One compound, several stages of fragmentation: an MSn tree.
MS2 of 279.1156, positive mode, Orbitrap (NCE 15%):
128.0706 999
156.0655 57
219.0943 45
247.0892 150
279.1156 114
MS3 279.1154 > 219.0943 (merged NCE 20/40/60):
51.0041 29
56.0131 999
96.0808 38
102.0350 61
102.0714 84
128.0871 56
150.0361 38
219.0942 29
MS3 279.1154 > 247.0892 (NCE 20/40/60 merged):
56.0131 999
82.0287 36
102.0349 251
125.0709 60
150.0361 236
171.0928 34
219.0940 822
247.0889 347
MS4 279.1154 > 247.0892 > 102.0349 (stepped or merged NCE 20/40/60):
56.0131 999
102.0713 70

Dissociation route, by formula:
C11H17F2N2O4+ -(C2H4O2)-> C9H13F2N2O2+
C11H17F2N2O4+ -(CH4O)-> C10H13F2N2O3+ -(C6H8FNO2)-> C4H5FNO+
Q: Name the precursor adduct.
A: [M+H]+
Q: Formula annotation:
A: C11H16F2N2O4
Q: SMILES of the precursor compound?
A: COC(=O)N1CCCC1C(=O)N1CC(OC(F)F)C1
